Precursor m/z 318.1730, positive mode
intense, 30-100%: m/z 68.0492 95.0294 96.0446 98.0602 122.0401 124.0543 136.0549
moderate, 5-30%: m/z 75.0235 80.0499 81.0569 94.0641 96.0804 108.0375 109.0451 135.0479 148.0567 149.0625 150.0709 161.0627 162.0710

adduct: [M+H]+
candidate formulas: C16H20FN5O (+1.7 ppm), C8H24FN7O3S (+3.7 ppm), C13H24FN5OS (-8.9 ppm); 24 CHNOPSFCl formulas within 10 ppm
formula: C16H20FN5O
fragments: 122.0401 C7H5FN+, 98.0602 C5H8NO+, 95.0294 C6H4F+
smiles: Cc1c(C(=O)N2CCN(c3cccc(F)c3)CC2C)nnn1C
instrument: Bruker timsTOF Pro 2
collision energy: 60 eV
ccs: 173.6
